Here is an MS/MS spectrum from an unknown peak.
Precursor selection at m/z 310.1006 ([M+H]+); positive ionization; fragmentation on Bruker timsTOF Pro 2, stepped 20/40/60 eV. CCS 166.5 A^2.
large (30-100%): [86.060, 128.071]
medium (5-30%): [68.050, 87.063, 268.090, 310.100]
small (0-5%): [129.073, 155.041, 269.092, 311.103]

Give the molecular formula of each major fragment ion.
128.071 C6H10NO2+, 86.060 C4H8NO+, 68.050 C4H6N+
Peak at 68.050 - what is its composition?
C4H6N+
Identify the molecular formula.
C14H13F2N3O3
What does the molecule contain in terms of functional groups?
amide, alcohol, benzene ring, pyrrolidine, aryl fluoride
Annotation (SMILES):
CC(=O)N1CC(O)CC1c1nc(-c2ccc(F)c(F)c2)no1
Known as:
1-[(2R,4R)-2-[3-(3,4-difluorophenyl)-1,2,4-oxadiazol-5-yl]-4-hydroxypyrrolidin-1-yl]ethan-1-one
